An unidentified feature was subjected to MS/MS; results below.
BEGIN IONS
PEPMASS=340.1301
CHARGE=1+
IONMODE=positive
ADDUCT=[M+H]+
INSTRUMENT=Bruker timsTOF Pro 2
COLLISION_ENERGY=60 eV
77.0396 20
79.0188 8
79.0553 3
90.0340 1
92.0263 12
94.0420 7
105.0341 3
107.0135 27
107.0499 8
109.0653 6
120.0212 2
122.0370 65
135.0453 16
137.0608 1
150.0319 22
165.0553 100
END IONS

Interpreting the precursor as [M+H]+ gives M = 340.1301 - 1.0073, i.e. 339.1228 Da.
Against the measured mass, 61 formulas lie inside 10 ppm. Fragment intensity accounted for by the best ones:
C15H18FN3O5 -0.7 ppm, 100%
C11H17N9O2S +0.7 ppm, 100%
C16H22NO5P -2.2 ppm, 100%
C18H17N3O4 +2.7 ppm, 100%
Candidate C18H17N3O4 preferred (+2.7 ppm, RDBE 12); candidates such as C15H18FN3O5 achieve the same coverage only with more heteroatom kinds.
The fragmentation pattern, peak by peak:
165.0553 C9H9O3+, loss of C9H9N3O
135.0453 C8H7O2+, loss of C10H11N3O2; methylenedioxybenzyl or methoxybenzoyl
109.0653 C7H9O+, loss of C11H9N3O3
107.0499 C7H7O+, loss of C11H11N3O3
77.0396 C6H5+, loss of C12H13N3O4; phenyl
Substructure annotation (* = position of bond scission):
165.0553 *C(=O)c1ccc(OC)cc1OC
135.0453 *c1ccc(OC)cc1OC
77.0396 *c1cccc(*)c1
Identification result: 2,4-dimethoxy-N-[3-(5-methyl-1,3,4-oxadiazol-2-yl)phenyl]benzamide (C18H17N3O4) with SMILES COc1ccc(C(=O)Nc2cccc(-c3nnc(C)o3)c2)c(OC)c1.
